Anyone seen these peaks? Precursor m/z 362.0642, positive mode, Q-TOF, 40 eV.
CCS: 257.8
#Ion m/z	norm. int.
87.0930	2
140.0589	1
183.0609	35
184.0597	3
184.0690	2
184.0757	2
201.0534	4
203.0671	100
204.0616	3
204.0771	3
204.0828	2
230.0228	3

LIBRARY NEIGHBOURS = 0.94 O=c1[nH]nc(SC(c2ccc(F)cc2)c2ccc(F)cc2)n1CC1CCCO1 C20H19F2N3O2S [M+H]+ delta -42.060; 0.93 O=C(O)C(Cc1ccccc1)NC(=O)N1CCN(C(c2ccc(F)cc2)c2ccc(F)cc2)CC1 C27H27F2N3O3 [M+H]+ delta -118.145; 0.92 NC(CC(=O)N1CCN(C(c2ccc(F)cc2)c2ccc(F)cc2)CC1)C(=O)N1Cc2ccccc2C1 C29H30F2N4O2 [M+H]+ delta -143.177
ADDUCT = [M+Na]+
NEUTRAL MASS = 339.0741
CANDIDATE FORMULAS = C11H19ClFN5S2 (-1.4 ppm), C16H15F2NO3S (+2.7 ppm), C12H15F2NO8 (-4.7 ppm), C8H20ClF2N5OS2 (-4.7 ppm), C9H16F3NO9 (-8.1 ppm); 90 CHNOPSFCl formulas within 10 ppm
FORMULA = C16H15F2NO3S
FRAGMENTS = 203.0671 C13H9F2+, 183.0609 C13H8F+
SMILES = O=S(=O)(CC(=O)NC)C(c1ccc(F)cc1)c1ccc(F)cc1
